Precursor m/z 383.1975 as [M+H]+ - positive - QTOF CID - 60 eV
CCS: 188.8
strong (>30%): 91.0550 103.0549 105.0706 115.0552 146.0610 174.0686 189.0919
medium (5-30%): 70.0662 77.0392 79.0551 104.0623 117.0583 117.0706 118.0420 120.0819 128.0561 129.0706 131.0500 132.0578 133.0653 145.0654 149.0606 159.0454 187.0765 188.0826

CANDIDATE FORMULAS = C22H26N2O4 (+2.5 ppm), C12H25ClF2N10 (-4.7 ppm), C18H22N8O2 (+9.6 ppm); 71 CHNOPSFCl formulas within 10 ppm
FORMULA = C22H26N2O4
DIAGNOSTIC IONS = 91.0550 = benzyl/tropylium; 70.0662 = pyrrolinium (proline/pyrrolidine immonium)
SMILES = COCc1cccc(CNC(=O)N2CCCC2c2cccc3c2OCCO3)c1
NAME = 2-(2,3-dihydro-1,4-benzodioxin-5-yl)-N-{[3-(methoxymethyl)phenyl]methyl}pyrrolidine-1-carboxamide
